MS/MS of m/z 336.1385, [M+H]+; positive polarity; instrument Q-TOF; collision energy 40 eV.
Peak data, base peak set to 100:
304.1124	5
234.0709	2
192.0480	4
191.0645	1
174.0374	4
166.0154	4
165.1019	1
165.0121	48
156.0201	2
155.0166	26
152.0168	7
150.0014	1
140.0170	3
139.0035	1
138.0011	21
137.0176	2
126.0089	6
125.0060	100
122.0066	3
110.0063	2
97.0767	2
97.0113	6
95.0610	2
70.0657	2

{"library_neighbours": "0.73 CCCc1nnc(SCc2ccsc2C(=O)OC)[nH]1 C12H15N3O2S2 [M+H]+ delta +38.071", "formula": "C16H21N3O3S", "diagnostic_ions": "70.0657 = pyrrolinium (proline/pyrrolidine immonium)", "name": "3-{1-[3-(methoxymethyl)thiophene-2-carbonyl]pyrrolidin-2-yl}-5-(propan-2-yl)-1,2,4-oxadiazole", "smiles": "COCc1ccsc1C(=O)N1CCCC1c1noc(C(C)C)n1"}
